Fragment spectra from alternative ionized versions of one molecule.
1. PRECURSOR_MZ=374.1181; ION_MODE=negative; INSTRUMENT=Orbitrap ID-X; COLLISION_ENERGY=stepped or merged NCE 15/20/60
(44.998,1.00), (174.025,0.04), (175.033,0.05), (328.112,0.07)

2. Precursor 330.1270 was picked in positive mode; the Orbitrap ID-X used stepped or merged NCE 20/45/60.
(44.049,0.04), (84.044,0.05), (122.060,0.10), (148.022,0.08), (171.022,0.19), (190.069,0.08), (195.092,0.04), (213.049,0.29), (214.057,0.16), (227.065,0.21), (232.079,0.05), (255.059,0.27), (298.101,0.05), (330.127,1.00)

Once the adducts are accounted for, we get 329.1199 from 374.1181 as [M+HCOO]-, 329.1197 from 330.1270 as [M+H]+.
{"formula": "C17H19N3O2S", "fragments": "from the [M+HCOO]- precursor, 328.112 C17H18N3O2S-", "smiles": "n12cc(-c3ccccc3)nc1scc2CCC(=O)NCCOC"}
